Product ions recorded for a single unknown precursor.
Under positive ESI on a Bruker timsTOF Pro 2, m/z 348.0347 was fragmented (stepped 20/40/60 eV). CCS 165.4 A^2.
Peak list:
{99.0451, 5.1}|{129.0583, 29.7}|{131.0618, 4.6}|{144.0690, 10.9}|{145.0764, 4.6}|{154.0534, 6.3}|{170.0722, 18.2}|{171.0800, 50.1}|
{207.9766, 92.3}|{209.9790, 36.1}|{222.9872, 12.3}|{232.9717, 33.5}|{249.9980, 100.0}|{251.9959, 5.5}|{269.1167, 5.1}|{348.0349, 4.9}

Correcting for [M+H]+, the parent compound comes out at 348.0347 - 1.0073 = 347.0274 Da.
Elemental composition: C15H14BrN3O2, +1.4 ppm, RDBE 10.
Fragment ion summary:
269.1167 C15H15N3O2+, loss of a bromine radical (Br)
249.9980 C10H9BrN3+, loss of C5H6O2
207.9766 C9H7BrN+, loss of C6H8N2O2
170.0722 C10H8N3+, loss of C5H7BrO2
129.0583 C9H7N+, loss of C6H8BrN2O2
Fragmentation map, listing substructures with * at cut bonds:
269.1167 *c1ccc2[nH]cc(Cc3noc(C4CCOC4)n3)c2c1
207.9766 *Cc1c[nH]c2ccc(Br)cc12
129.0583 *Cc1c[nH]c2ccc(*)cc12
The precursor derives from 5-bromo-3-{[5-(oxolan-3-yl)-1,2,4-oxadiazol-3-yl]methyl}-1H-indole (C15H14BrN3O2), SMILES Brc1ccc2[nH]cc(Cc3noc(C4CCOC4)n3)c2c1.
